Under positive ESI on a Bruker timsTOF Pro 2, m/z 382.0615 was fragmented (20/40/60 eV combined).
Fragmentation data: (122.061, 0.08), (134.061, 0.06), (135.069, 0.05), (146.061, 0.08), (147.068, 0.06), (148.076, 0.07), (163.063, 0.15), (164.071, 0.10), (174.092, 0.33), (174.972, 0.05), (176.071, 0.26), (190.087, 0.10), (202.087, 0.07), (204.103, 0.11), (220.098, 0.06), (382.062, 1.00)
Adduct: [M+H]+
Candidate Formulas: C18H17Cl2NO4 (+2.0 ppm), C10H19F3N3O3PS2 (-4.0 ppm), C11H11ClF3N7O3 (-5.7 ppm), C14H13Cl2N7O2 (+9.0 ppm), C18H14ClF2NO4 (-9.8 ppm); 165 CHNOPSFCl formulas within 10 ppm
Formula: C18H17Cl2NO4
Rdbe: 10
Smiles: O=C1CCc2ccc(OCC(O)COc3ccc(Cl)cc3Cl)cc2N1
